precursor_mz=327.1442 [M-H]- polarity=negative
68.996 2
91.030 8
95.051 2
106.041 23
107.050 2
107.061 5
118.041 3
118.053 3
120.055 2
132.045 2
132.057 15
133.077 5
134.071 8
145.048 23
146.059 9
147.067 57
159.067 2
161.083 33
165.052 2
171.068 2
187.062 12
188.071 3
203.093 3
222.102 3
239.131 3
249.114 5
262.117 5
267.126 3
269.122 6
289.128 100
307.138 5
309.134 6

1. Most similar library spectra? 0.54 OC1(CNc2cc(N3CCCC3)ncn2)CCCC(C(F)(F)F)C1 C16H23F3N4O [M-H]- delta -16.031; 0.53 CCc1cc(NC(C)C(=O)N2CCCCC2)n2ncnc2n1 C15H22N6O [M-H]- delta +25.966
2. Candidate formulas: C15H19F3N4O (+1.2 ppm), C18H18F2N4 (+4.6 ppm), C16H28Cl2F2 (-6.5 ppm), C9H22ClFN8O2 (-7.2 ppm); 47 CHNOPSFCl formulas within 10 ppm
3. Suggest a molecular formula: C15H19F3N4O
4. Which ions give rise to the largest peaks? 289.128 C12H16F3N4O-, 161.083 C8H9N4-, 147.067 C7H7N4-
5. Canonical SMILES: OC1(CNc2nccn3nc(C)cc23)CCCC(C(F)(F)F)C1
6. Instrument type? Bruker timsTOF Pro 2
7. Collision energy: 40 eV
8. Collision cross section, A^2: 174.2
